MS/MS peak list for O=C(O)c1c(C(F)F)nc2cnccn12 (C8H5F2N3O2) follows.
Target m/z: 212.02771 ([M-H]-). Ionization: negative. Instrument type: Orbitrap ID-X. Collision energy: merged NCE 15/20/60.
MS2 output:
50.00321:27 74.00324:7 128.02517:7[C7H2N3-] 148.03143:20[C7H3FN3-] 168.03715:100[C7H4F2N3-] 212.02728:5[C8H4F2N3O2-]
